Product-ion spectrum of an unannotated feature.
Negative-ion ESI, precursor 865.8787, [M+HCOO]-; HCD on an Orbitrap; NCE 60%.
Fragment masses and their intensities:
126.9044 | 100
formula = C19H26I3N3O9
smiles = CC(=O)N(CC(O)CO)c1c(I)c(C(=O)NCC(O)CO)c(I)c(C(=O)NCC(O)CO)c1I
name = iohexol
